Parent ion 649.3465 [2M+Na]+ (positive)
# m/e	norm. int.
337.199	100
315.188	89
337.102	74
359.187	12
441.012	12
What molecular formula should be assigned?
C18H23N3O2
MS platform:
Bruker timsTOF Pro 2
Energy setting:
20 eV
Collision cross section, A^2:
247.6
